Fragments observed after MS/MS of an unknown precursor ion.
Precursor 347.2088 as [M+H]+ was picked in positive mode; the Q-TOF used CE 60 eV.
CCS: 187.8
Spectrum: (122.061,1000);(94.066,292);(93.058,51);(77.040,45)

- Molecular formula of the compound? C18H26N4O3
- Structure, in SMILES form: C1(C(NC(=O)c2[nH]c(C)cc2C)c2nc(C(C)C)no2)CCOCC1
